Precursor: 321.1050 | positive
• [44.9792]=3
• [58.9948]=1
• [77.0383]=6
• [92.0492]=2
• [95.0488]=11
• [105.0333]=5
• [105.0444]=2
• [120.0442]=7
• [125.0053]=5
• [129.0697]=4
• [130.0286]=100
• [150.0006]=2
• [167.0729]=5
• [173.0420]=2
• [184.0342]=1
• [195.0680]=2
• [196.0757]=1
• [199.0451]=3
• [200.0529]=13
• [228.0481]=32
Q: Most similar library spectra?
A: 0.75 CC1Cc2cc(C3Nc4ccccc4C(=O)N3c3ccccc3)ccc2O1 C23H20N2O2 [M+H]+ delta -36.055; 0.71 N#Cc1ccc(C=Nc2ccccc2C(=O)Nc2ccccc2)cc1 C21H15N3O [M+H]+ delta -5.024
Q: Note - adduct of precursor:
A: [M+H]+
Q: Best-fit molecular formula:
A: C19H16N2OS
Q: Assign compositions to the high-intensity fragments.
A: 228.0481 C13H10NOS+; 200.0529 C12H10NS+; 130.0286 C8H4NO+
Q: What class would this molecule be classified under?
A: Organoheterocyclic compounds > Diazanaphthalenes > Benzodiazines
Q: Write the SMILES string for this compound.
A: Cc1ccc(C2Nc3ccccc3C(=O)N2c2ccccc2)s1
Q: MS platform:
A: Orbitrap ID-X
Q: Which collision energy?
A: 60% (normalized)
